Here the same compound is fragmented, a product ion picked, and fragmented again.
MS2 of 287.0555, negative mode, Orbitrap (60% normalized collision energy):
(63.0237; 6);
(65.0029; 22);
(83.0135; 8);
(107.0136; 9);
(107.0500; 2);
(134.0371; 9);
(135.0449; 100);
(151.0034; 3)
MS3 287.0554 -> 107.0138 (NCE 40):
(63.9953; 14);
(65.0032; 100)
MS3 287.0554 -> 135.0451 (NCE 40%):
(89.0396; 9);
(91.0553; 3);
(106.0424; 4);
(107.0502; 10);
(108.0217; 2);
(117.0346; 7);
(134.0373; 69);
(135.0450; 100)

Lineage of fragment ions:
C15H11O6- -(C9H8O4)-> C6H3O2-
C15H11O6- -(C7H4O4)-> C8H7O2-
Q: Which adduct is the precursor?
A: [M-H]-
Q: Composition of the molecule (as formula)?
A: C15H12O6
Q: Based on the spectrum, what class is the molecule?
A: Flavonoids / Flavans
Q: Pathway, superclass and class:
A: Shikimates and Phenylpropanoids / Flavonoids
Q: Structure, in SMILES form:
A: O=C1CC(c2ccc(O)c(O)c2)Oc2cc(O)cc(O)c21
Q: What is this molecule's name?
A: Eriodictyol
